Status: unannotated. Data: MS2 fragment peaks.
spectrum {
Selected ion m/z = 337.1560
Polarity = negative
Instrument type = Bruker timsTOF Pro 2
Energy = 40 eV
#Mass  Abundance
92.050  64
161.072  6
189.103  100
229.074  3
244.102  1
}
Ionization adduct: [M-H]-
Neutral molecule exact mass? 338.1630
Deduce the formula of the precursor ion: C20H21N2O3-
Can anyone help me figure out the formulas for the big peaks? 189.103 C11H13N2O-; 161.072 C9H9N2O-; 92.050 C6H6N-
Write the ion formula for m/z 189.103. C11H13N2O-
Q: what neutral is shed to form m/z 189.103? C9H8O2
Give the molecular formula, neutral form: C20H22N2O3
In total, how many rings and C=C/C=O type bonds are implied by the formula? 11
Contained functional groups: amide; methoxy; benzene ring; pyrrolidine
Name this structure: 1-[2-(3-methoxyphenyl)acetyl]-N-phenylpyrrolidine-2-carboxamide
Resolved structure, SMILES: COc1cccc(CC(=O)N2CCCC2C(=O)Nc2ccccc2)c1
